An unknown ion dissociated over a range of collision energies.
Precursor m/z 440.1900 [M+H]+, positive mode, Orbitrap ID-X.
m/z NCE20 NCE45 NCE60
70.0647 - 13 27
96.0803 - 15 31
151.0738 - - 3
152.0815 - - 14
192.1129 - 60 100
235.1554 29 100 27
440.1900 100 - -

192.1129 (C10H14N3O+) becomes the base peak at high energy, while 440.1900 (C20H25F3N5O3+) holds that role at low energy.
1. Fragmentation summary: 235.1554 C12H19N4O+, 192.1129 C10H14N3O+, 152.0815 C7H10N3O+, 96.0803 C6H10N+, 70.0647 C4H8N+
2. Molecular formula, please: C20H24F3N5O3
3. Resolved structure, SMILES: Cn1nc(C2CCN(CC(=O)Nc3ccc(OC(F)(F)F)cc3)CC2)n(C2CC2)c1=O
